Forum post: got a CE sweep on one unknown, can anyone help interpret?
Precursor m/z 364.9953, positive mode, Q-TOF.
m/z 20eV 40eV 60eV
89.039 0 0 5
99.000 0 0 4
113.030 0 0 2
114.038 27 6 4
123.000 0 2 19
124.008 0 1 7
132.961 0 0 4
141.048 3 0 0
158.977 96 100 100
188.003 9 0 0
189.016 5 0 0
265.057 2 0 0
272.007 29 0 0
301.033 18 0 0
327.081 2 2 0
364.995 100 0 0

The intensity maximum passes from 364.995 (C13H15Cl2N2O2S2+) at low energy to 158.977 (C7H5Cl2+) at high energy.
Q: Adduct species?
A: [M+H]+
Q: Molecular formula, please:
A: C13H14Cl2N2O2S2
Q: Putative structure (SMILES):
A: Cc1cnc(CCNS(=O)(=O)Cc2c(Cl)cccc2Cl)s1
